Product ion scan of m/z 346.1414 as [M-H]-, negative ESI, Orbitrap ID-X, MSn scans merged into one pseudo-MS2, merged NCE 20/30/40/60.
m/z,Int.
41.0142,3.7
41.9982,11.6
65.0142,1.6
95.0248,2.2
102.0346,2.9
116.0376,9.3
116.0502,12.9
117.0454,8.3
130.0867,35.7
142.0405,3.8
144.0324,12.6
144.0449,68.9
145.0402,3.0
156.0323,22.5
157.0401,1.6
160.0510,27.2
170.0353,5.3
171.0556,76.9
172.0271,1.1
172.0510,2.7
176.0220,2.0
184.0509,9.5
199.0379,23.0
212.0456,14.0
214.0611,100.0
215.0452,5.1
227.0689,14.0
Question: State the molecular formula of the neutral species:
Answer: C17H21N3O5
Question: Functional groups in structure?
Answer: carboxylic acid; amide; benzene ring; pyrimidine
Question: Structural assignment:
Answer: O=c1[nH]c2ccccc2c(=O)n1C(C)C(=O)NC(C(=O)O)C(C)CC
Question: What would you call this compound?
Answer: EiM07-17663
